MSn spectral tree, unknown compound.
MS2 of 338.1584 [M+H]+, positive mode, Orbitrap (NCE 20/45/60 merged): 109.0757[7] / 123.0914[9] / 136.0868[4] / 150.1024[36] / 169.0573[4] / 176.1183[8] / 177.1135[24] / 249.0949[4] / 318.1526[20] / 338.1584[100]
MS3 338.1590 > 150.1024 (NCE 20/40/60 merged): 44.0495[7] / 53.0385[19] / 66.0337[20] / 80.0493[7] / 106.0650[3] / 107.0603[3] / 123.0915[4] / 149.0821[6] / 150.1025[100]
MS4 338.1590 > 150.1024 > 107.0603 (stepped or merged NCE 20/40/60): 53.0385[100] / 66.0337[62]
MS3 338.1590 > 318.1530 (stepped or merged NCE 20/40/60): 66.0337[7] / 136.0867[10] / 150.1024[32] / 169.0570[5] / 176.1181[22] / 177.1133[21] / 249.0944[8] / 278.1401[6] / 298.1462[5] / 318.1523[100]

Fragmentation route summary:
C16H19F3N5+ -(C8H7F3N2)-> C8H12N3+ -(C2H5N)-> C6H7N2+
C16H19F3N5+ -(FH)-> C16H18F2N5+
Determine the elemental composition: C16H18F3N5
Structural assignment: c1nc(C)c(C)c(N2CCN(c3ccc(C(F)(F)F)nc3)CC2)n1
